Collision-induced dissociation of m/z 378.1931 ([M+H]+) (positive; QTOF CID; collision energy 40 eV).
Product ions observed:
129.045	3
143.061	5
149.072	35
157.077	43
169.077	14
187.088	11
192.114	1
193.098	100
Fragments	193.098 C10H13N2O2+; 187.088 C11H11N2O+; 169.077 C11H9N2+; 157.077 C10H9N2+; 149.072 C8H9N2O+; 143.061 C9H7N2+
Formula	C21H23N5O2
Rdbe	13
Groups	amide, benzene ring, pyrazole
Smiles	CC1Cc2c(C(=O)N3CC(c4cnc5ccccc5n4)C3)nn(C)c2C(C)O1
